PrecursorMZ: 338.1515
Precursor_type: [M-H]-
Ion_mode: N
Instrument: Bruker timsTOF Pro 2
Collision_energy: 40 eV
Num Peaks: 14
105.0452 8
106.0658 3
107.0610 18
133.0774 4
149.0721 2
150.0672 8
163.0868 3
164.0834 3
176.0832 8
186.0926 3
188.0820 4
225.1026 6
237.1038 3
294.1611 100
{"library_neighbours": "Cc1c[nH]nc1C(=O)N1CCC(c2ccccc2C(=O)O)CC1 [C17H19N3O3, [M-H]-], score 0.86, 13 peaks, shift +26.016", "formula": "C19H21N3O3", "rdbe": "11", "name": "2-(1-{1H,4H,5H,6H-cyclopenta[c]pyrazole-3-carbonyl}piperidin-4-yl)benzoic acid", "smiles": "c1(C(=O)O)ccccc1C1CCN(C(=O)c2n[nH]c3c2CCC3)CC1"}
